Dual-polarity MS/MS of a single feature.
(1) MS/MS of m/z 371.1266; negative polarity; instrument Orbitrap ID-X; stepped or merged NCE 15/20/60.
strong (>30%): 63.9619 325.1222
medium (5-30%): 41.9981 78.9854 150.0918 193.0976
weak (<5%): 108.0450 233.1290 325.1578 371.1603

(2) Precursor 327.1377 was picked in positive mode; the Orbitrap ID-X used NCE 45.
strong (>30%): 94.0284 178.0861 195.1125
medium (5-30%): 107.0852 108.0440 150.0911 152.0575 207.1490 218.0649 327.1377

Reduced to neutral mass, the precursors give 326.1284 from 371.1266 as [M+HCOO]-; 326.1304 from 327.1377 as [M+H]+.
Deduce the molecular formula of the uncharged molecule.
C15H22N2O4S
Key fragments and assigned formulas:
from the [M+HCOO]- precursor, 325.1222 C15H21N2O4S-, 193.0976 C10H13N2O2-, 150.0918 C9H12NO-, 78.9854 CH3O2S-, 63.9619 O2S-
Molecular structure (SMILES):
CC(C)Cc1cc(C(=O)NC2(C)CCS(=O)(=O)C2)cc(=O)[nH]1
